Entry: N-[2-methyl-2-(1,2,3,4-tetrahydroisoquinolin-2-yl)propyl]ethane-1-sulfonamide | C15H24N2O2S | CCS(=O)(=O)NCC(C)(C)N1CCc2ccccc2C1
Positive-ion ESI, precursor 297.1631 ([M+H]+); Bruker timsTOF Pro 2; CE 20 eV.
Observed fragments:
72.081	3	C4H10N+
134.097	59	C9H12N+
164.075	56	C6H14NO2S+
166.070	3
297.164	100	C15H25N2O2S+
